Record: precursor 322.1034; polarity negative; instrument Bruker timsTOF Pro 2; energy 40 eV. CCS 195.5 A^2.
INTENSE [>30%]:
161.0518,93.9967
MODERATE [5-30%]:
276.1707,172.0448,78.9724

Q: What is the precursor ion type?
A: [M-H]-
Q: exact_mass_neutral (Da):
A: 323.1104
Q: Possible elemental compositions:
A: C15H18FN3O2S (+0.9 ppm), C11H21ClF3NO4 (-1.4 ppm), C13H22ClNO6 (-8.9 ppm), C9H18ClF4N5O (-9.1 ppm); 53 CHNOPSFCl formulas within 10 ppm
Q: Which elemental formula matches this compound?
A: C15H18FN3O2S
Q: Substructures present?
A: sulfonamide, benzene ring, pyridine, piperidine, aryl fluoride
Q: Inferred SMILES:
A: CS(=O)(=O)NC1CCCN(c2ccnc3cc(F)ccc23)C1
